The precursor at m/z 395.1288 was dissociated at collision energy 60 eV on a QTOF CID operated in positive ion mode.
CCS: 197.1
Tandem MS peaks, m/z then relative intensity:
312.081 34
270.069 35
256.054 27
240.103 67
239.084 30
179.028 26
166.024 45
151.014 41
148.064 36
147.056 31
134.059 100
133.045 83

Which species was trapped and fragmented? [M+H]+. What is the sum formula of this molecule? C19H18N6O2S. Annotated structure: COc1ccc(-c2nnc(SCc3c[nH]nn3)n2-c2ccc(OC)cc2)cc1. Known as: 3,4-bis(4-methoxyphenyl)-5-{[(1H-1,2,3-triazol-4-yl)methyl]sulfanyl}-4H-1,2,4-triazole.
